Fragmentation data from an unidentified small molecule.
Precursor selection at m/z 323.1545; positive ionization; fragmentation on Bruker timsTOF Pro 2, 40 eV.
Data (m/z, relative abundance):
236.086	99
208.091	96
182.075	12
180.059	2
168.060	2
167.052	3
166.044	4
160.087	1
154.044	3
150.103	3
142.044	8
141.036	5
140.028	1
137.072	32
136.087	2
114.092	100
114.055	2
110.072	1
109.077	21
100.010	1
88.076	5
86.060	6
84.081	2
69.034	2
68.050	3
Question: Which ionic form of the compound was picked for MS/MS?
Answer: [M+H]+
Question: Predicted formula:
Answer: C15H22N4O2S
Question: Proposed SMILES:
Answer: CC(Sc1nnc(C2CC2)n1C1CC1)C(=O)N1CCOCC1
